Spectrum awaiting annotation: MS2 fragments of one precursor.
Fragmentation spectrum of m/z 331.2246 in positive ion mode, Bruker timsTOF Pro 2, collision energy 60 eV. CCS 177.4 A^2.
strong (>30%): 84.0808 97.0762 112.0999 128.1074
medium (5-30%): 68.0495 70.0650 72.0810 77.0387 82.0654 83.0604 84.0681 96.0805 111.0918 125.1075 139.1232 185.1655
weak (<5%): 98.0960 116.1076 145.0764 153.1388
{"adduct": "[M+H]+", "formula": "C17H26N6O", "smiles": "CCC(CO)N1CCN(C(C)c2nnnn2-c2ccccc2)CC1"}
